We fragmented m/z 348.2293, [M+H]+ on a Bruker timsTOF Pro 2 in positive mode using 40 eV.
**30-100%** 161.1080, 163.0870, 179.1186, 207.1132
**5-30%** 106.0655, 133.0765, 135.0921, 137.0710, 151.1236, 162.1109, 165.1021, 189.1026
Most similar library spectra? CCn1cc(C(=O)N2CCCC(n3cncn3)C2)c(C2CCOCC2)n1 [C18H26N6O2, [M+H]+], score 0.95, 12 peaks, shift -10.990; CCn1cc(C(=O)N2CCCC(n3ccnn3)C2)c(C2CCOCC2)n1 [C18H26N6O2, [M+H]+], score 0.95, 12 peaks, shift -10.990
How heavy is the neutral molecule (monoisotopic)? 347.2209
Write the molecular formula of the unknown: C19H29N3O3
Assign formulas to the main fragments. 207.1132 C11H15N2O2+, 189.1026 C11H13N2O+, 179.1186 C10H15N2O+, 163.0870 C9H11N2O+, 161.1080 C10H13N2+, 151.1236 C9H15N2+, 135.0921 C8H11N2+, 133.0765 C8H9N2+
Give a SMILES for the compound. CCn1cc(C(=O)NC2C3CCCC3C2OC)c(C2CCOCC2)n1
